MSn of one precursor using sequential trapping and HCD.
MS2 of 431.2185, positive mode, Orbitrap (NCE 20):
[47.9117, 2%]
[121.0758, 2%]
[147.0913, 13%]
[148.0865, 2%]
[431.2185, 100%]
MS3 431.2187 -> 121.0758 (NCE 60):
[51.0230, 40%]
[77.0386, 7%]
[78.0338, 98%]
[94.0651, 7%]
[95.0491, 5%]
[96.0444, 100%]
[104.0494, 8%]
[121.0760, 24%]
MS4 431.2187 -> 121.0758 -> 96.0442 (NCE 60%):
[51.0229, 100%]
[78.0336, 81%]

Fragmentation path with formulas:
C24H27N6O2+ -(C17H18N4O2)-> C7H9N2+
Question: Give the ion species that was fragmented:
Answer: [M+H]+
Question: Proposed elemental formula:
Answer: C24H26N6O2
Question: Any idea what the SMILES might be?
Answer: COc1ccc(-c2cc3nc(C)cc(N4CCN(c5ccccn5)CC4)n3n2)cc1OC
